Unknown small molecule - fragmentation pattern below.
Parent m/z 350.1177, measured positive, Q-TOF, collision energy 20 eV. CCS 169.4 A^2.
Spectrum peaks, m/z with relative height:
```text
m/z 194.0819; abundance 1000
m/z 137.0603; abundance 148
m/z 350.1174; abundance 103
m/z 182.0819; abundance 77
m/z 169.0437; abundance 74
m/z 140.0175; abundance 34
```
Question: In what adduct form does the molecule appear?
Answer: [M+H]+
Question: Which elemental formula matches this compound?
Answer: C16H19N3O4S
Question: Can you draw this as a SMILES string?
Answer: COc1cc(CNC(=O)c2sc(C)nc2C)ccc1OCC(N)=O
